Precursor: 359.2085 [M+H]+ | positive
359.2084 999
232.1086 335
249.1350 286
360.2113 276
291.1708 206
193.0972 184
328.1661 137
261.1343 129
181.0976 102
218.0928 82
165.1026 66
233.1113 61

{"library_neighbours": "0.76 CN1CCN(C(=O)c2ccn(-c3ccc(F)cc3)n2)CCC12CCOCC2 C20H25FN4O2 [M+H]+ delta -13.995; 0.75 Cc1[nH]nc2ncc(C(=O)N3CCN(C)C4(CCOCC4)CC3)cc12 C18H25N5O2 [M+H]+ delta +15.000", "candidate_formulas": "C19H26N4O3 (+2.0 ppm), C16H30ClF3N2O (+3.8 ppm), C14H27ClN8O (+4.4 ppm); 44 CHNOPSFCl formulas within 10 ppm", "formula": "C19H26N4O3", "groups": "amide; tertiary amine; furan; pyrazole", "smiles": "CN1CCN(C(=O)c2ccc(Cn3cccn3)o2)CCC12CCOCC2", "instrument": "Bruker timsTOF Pro 2", "collision_energy": "20 eV", "ccs": "180.3"}
